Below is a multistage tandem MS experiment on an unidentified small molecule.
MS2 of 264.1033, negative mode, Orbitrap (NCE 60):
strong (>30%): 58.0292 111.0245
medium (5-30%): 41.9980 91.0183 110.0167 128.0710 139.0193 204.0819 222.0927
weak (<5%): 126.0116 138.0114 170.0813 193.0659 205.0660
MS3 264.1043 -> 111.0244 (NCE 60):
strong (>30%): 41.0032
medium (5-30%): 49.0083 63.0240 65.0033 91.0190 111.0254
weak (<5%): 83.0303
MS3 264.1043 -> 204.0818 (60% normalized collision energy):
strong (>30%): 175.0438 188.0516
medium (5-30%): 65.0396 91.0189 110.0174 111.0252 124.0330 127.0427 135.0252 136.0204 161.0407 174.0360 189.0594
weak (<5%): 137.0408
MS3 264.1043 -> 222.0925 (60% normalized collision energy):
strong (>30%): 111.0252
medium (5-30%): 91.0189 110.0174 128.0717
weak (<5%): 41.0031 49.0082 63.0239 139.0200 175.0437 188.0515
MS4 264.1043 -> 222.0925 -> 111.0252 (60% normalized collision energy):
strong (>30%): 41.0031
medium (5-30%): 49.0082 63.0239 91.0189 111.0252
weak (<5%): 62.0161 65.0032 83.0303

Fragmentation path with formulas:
C14H15FNO3- -(C5H12FNO3)-> C9H3-
C14H15FNO3- -(C2H4O2)-> C12H11FNO-
C14H15FNO3- -(C2H2O)-> C12H13FNO2- -(C6H9NO)-> C6H4FO-
Anyone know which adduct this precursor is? [M-H]-. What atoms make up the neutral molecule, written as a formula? C14H16FNO3. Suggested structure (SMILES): CC(=O)N1CCC(C(=O)c2cc(F)ccc2O)CC1.
